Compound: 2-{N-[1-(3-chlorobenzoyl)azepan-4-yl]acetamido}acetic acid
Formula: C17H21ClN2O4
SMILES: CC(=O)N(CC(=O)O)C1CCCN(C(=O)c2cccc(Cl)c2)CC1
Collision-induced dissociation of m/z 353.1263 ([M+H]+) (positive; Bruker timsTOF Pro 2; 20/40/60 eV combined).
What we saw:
- 30-100%: 311.116,236.085,138.995,111.000
- 5-30%: 353.125
- 0-5%: 265.112,75.023
CCS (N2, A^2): 179.9
